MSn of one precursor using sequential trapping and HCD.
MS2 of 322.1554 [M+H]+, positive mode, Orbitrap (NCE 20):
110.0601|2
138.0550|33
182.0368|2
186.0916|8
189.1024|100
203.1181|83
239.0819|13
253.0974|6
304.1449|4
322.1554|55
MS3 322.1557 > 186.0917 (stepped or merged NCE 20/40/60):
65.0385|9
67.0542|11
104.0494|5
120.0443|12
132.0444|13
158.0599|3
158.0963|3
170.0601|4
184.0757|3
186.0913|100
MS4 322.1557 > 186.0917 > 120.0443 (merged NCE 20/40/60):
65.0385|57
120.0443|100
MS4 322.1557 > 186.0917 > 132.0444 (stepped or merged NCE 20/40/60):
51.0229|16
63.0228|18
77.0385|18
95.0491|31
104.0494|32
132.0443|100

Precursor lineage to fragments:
C19H20N3O2+ -(C7H8N2O)-> C12H12NO+ -(C5H6)-> C7H6NO+
C19H20N3O2+ -(C7H8N2O)-> C12H12NO+ -(C4H6)-> C8H6NO+
Q: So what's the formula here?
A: C19H19N3O2
Q: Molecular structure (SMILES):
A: Cc1ccc(C(=O)N2CCCCC2c2nc3ccccc3o2)nc1
